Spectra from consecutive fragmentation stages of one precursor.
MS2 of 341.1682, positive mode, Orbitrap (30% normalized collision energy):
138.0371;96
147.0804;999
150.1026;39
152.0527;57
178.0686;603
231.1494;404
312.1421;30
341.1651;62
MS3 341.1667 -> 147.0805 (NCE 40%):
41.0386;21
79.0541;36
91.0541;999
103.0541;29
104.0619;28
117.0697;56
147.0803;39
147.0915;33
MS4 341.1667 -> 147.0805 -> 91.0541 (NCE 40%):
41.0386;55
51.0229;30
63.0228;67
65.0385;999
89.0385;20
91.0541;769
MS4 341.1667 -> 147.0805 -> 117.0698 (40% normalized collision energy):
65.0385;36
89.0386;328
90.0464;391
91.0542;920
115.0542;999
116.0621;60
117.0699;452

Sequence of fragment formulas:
C20H25N2OS+ -(C10H14N2S)-> C10H11O+ -(C3H4O)-> C7H7+
C20H25N2OS+ -(C10H14N2S)-> C10H11O+ -(CH2O)-> C9H9+
Q: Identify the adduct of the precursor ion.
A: [M+H]+
Q: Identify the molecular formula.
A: C20H24N2OS
Q: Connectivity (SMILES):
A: CCCc1ccc(C(=O)N2CC(N3CCc4sccc4C3)C2)cc1
